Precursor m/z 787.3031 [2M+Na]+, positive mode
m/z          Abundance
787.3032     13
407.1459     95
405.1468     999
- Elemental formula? C18H26N2O5S
- Rings/DBs: 7
- Which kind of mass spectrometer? Bruker timsTOF Pro 2
- Collision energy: 20 eV
- CCS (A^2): 271.4
